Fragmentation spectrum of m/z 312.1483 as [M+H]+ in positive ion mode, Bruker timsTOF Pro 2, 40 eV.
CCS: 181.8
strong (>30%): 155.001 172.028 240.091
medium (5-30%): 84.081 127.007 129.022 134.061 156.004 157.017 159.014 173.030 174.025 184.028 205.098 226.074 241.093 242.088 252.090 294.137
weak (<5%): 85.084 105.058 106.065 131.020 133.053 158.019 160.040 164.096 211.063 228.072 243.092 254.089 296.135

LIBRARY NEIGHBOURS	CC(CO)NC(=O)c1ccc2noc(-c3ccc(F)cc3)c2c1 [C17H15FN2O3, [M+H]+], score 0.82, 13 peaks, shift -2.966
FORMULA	C15H22ClN3O2
FRAGMENTS	294.137 C15H21ClN3O+; 252.090 C12H15ClN3O+; 240.091 C11H15ClN3O+; 172.028 C6H7ClN3O+; 157.017 C6H6ClN2O+; 155.001 C6H4ClN2O+; 129.022 C5H6ClN2+; 84.081 C5H10N+
SMILES	CCC(CO)Nc1ncc(C(=O)NC2CCCC2)cc1Cl
